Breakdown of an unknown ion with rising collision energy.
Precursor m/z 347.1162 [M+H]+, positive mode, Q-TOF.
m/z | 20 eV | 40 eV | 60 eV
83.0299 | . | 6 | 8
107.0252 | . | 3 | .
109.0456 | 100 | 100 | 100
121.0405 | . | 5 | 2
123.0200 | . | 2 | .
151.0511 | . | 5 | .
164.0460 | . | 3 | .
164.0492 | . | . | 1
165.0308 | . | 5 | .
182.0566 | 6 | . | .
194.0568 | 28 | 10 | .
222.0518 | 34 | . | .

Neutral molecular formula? C16H15FN4O4
In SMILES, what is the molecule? N#Cc1cn(CCO)c(=O)n(CC(=O)NCc2ccc(F)cc2)c1=O
